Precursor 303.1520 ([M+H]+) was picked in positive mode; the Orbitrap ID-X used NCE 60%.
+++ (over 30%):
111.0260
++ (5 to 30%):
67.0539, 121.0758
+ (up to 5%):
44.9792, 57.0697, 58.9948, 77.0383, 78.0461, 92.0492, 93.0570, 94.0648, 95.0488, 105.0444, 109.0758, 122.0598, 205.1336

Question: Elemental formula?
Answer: C17H22N2OS
Question: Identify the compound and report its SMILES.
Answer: CCCCC(=O)Nc1ccc(NCc2ccc(C)s2)cc1
